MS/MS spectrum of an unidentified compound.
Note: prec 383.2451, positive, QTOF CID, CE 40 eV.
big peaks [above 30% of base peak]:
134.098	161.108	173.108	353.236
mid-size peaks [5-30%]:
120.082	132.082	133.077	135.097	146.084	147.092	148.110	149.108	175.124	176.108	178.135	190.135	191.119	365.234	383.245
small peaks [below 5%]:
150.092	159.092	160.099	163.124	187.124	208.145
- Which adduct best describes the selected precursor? [M+H]+
- The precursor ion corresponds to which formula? C22H31N4O2+
- Determine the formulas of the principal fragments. 353.236 C21H29N4O+, 173.108 C11H13N2+, 161.108 C10H13N2+
- Propose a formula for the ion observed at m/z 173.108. C11H13N2+
- What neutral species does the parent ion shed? CH2O (formaldehyde) to 353.236
- Formula: C22H30N4O2
- List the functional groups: amide, aniline nitrogen, benzene ring, imidazole
- Please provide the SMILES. CN(C)c1cccc(CCC(=O)N2CCc3c(ncn3C)C23CCOCC3)c1
